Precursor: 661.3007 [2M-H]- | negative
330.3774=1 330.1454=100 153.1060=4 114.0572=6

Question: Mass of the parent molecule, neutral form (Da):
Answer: 331.1532
Question: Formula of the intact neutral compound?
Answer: C17H21N3O4
Question: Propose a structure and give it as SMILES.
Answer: O=C(O)C1CCCN1C(=O)CN1CCC(c2ccccc2)NC1=O
Question: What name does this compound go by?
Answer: 1-[2-(2-oxo-4-phenyl-1,3-diazinan-1-yl)acetyl]pyrrolidine-2-carboxylic acid
Question: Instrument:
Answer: Bruker timsTOF Pro 2
Question: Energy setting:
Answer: 40 eV
Question: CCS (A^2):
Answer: 242.9
